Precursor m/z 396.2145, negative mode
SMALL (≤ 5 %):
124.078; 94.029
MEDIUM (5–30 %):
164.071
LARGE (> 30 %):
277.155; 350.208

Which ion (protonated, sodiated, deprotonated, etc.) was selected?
[M+HCOO]-
Possible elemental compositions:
C18H29N3O4 (+1.4 ppm), C15H30FN3O5 (-1.9 ppm), C16H34FN3S2 (-4.3 ppm), C12H30N7O3P (+4.3 ppm); 25 CHNOPSFCl formulas within 10 ppm
Top-ranked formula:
C18H29N3O4
MS2 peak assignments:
350.208 C18H28N3O4-; 277.155 C15H21N2O3-; 164.071 C9H10NO2-
What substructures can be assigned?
amide, alcohol, piperidine
Identify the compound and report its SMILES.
CNC(=O)CC1(O)CCCN(C(=O)CCc2ncc(C(C)(C)C)o2)C1
What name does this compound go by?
2-{1-[3-(5-tert-butyl-1,3-oxazol-2-yl)propanoyl]-3-hydroxypiperidin-3-yl}-N-methylacetamide
MS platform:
Bruker timsTOF Pro 2
CE:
stepped 20/40/60 eV
CCS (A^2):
196.4
